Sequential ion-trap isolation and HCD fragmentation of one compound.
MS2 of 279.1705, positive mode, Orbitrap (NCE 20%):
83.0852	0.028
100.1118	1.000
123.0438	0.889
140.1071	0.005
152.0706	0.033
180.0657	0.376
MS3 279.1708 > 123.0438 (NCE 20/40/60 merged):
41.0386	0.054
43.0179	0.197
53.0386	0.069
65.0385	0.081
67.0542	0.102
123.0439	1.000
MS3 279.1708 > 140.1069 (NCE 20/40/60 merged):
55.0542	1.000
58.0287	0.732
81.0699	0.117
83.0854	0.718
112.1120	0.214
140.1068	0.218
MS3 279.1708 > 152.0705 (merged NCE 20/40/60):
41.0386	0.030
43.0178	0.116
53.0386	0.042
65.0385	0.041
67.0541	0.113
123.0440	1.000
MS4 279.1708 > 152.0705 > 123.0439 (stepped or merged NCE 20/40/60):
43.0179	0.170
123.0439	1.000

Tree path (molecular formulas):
C15H23N2O3+ -(C8H16N2O)-> C7H7O2+
C15H23N2O3+ -(C7H9NO2)-> C8H14NO+
C15H23N2O3+ -(C7H13NO)-> C8H10NO2+ -(CH3N)-> C7H7O2+
1. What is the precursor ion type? [M+H]+
2. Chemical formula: C15H22N2O3
3. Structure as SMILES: Cc1coc(C)c1C(=O)NCC(=O)NC1CCCCC1
